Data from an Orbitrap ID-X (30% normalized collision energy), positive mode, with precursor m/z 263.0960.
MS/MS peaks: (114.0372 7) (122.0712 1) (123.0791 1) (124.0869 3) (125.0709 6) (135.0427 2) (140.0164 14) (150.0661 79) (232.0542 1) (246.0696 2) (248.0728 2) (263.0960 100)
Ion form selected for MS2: [M+H]+. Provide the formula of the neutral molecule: C12H14N4OS. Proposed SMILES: Cc1nc(C)sc1C(=O)Nc1ccc(NC)nc1.
